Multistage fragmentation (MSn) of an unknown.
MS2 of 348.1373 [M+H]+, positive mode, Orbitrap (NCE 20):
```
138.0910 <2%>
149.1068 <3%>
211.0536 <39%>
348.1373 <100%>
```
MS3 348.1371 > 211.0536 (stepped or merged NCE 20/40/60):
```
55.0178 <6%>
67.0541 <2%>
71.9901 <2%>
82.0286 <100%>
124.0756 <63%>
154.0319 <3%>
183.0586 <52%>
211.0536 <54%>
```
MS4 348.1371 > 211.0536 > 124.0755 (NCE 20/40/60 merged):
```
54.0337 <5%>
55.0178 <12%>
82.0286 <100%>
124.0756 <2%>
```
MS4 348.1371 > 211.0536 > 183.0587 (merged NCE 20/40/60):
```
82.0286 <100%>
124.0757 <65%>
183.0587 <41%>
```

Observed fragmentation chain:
C17H22N3O3S+ -(C8H11NO)-> C9H11N2O2S+ -(CO)-> C8H11N2OS+
formula: C17H21N3O3S
smiles: CC(=O)c1cccc(S(=O)(=O)N2CCCC(c3ccn(C)n3)C2)c1
